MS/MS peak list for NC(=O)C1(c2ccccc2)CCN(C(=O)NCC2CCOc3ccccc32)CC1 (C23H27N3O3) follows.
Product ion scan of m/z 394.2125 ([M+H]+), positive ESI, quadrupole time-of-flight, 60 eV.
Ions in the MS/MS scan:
91.055 39 C7H7+
105.070 16 C8H9+
115.055 31 C9H7+
117.070 49 C9H9+
127.055 18 C10H7+
128.062 100 C10H8+
129.070 53 C10H9+
131.086 32 C10H11+
132.082 16 C9H10N+
143.086 49 C11H11+
145.102 17 C11H13+
147.081 10 C10H11O+
157.065 16 C11H9O+
160.113 16 C11H14N+
188.108 11 C12H14NO+
CCS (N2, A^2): 190.5
